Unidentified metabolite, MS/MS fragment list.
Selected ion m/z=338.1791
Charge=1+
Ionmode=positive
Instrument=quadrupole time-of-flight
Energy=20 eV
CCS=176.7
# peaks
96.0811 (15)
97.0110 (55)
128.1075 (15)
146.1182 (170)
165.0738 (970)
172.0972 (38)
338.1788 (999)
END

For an [M+H]+ ion, the uncharged species has mass 338.1791 - 1.0073 = 337.1718 Da.
My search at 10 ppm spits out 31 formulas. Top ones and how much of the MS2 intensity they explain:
C18H27NO3S +2.0 ppm, 100%
C12H28N5O2PS +5.0 ppm, 97%
C11H24FN7O2S +6.5 ppm, 97%
C18H27NO3S is favoured by the fragmentation data (+2.0 ppm; RDBE 6).
Peak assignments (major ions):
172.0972 C8H14NO3+, loss of C10H14S
165.0738 C10H13S+, loss of C8H15NO3
146.1182 C7H16NO2+, loss of C11H12OS
97.0110 C5H5S+, loss of C13H23NO3
Fragment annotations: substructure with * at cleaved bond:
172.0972 *C(=O)N1CCC(CO)(COC)C1
165.0738 *C1(c2cccs2)CCCCC1
146.1182 *N1CCC(CO)(COC)C1
Formula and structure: C18H27NO3S; N1(C(=O)C2(c3cccs3)CCCCC2)CCC(CO)(COC)C1
